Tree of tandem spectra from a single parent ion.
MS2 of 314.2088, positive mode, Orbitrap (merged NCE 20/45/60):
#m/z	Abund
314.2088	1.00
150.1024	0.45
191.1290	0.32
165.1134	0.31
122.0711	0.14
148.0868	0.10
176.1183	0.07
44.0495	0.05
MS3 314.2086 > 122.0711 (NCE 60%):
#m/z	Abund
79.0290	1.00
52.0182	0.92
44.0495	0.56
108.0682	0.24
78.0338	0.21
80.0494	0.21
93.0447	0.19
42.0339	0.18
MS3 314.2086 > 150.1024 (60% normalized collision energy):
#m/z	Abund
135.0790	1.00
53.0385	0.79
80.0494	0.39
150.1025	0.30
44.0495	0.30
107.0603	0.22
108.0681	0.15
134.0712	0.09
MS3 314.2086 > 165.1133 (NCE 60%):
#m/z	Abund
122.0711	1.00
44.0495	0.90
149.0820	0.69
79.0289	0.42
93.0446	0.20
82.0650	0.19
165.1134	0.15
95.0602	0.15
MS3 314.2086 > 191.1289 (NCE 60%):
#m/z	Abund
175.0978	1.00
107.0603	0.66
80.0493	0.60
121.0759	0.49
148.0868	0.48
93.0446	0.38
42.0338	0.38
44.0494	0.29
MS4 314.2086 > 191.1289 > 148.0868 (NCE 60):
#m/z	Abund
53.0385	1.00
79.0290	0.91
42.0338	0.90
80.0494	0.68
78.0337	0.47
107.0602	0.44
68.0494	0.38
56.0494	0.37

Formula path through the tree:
C16H24N7+ -(C10H16N4)-> C6H8N3+
C16H24N7+ -(C8H12N4)-> C8H12N3+
C16H24N7+ -(C8H11N3)-> C8H13N4+
C16H24N7+ -(C6H9N3)-> C10H15N4+ -(C2H5N)-> C8H10N3+
Adduct	[M+H]+
Formula	C16H23N7
Smiles	CCc1cc(N2CCN(c3ccc(N(C)C)nn3)CC2)ncn1
Name	6-[4-(6-Ethylpyrimidin-4-yl)piperazin-1-yl]-N,N-dimethylpyridazin-3-amine
